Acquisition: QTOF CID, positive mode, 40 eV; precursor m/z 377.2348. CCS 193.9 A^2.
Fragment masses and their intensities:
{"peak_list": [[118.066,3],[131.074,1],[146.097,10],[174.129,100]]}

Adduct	[M+H]+
Precursor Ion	C23H29N4O+
Formula	C23H28N4O
Smiles	CC(C(=O)Nc1cccc(C#N)c1)N(C)Cc1ccccc1N1CCCCC1
Name	N-(3-cyanophenyl)-2-[methyl({[2-(piperidin-1-yl)phenyl]methyl})amino]propanamide
